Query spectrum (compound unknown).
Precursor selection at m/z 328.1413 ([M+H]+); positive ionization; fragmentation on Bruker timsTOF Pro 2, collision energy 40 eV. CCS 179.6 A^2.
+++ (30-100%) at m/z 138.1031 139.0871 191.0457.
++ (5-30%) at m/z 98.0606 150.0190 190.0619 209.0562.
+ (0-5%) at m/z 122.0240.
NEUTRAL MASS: 327.1331
PRECURSOR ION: C16H18N5O3+
FRAGMENTS: 191.0457 C9H7N2O3+, 190.0619 C9H8N3O2+, 138.1031 C7H12N3+
FORMULA: C16H17N5O3
RDBE: 11
GROUPS: amide, furan, pyrimidine
SMILES: C(C)c1cc(NC(=O)c2c(C)oc3ncn(C)c(=O)c23)nc(C)n1
